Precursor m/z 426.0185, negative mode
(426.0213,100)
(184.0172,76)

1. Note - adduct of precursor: [M+Cl]-
2. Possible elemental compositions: C18H15Cl2N3O3 (+0.1 ppm), C14H16ClFN3O5P (-2.3 ppm), C10H13ClF3N5O6 (-4.0 ppm); 89 CHNOPSFCl formulas within 5 ppm
3. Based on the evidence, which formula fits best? C18H15Cl2N3O3
4. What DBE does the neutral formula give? 12
5. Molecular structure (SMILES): COc1cc(C(=O)NCCc2nc(-c3cccc(Cl)c3)no2)ccc1Cl
6. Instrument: Orbitrap ID-X
7. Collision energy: NCE 15%
